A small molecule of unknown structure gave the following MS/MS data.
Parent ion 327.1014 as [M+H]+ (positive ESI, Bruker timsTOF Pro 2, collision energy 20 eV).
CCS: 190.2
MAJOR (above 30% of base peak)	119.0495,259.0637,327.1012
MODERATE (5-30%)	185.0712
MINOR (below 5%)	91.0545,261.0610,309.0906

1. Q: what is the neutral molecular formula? C17H15ClN4O
2. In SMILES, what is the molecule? O=C(NCc1ccc(Cl)cn1)c1cccc(Cn2ccnc2)c1
